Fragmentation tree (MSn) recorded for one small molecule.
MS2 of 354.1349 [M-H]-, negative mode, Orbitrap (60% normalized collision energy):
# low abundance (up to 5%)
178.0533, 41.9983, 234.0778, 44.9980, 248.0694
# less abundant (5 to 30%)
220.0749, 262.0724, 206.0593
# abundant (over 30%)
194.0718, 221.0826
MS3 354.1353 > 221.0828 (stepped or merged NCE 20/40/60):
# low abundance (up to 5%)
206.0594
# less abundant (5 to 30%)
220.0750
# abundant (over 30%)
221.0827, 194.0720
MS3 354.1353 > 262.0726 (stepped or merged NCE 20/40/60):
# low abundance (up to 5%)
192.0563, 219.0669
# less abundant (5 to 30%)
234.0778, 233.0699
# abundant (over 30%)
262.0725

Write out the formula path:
C21H16N5O- -(C8H7NO)-> C13H9N4-
C21H16N5O- -(C7H8)-> C14H8N5O-
1. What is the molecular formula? C21H17N5O
2. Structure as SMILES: O=C1Nc2cc3[nH]nc(-c4ccncc4)c3cc2CN1Cc1ccccc1
